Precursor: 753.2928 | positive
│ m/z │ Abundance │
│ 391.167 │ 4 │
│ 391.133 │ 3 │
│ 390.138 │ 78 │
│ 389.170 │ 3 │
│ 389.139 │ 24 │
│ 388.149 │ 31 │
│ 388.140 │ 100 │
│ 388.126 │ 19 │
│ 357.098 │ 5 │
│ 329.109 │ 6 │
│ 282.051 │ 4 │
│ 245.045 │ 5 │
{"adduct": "[2M+Na]+", "formula": "C18H24ClN3O3", "precursor_ion": "C36H48Cl2N6NaO6+", "instrument": "Bruker timsTOF Pro 2", "collision_energy": "60 eV", "ccs": "266.9"}
